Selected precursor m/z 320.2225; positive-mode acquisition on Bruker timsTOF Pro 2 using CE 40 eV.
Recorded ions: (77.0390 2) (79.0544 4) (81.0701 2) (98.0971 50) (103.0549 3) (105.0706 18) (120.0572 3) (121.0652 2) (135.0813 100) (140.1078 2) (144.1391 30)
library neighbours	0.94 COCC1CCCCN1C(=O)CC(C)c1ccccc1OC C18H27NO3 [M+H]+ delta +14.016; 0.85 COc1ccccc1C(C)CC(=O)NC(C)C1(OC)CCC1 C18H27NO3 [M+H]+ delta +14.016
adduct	[M+H]+
formula	C19H29NO3
precursor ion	C19H30NO3+
fragments	144.1391 C8H18NO+, 135.0813 C9H11O+, 105.0706 C8H9+, 98.0971 C6H12N+, 79.0544 C6H7+
smiles	CCOCC1CCCCN1C(=O)CC(C)c1ccccc1OC
